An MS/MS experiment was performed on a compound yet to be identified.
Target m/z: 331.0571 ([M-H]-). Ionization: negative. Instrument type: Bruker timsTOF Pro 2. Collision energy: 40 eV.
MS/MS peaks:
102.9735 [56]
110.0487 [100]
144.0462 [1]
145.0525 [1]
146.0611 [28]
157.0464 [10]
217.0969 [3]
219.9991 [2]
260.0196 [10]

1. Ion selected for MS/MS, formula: C13H13F2N2O4S-
2. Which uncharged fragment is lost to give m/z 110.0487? C8H7F2O3S
3. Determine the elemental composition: C13H14F2N2O4S
4. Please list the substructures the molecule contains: benzene ring
5. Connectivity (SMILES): CCc1nnc(CS(=O)(=O)Cc2cccc(OC(F)F)c2)o1
6. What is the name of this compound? 2-({[3-(difluoromethoxy)phenyl]methanesulfonyl}methyl)-5-ethyl-1,3,4-oxadiazole
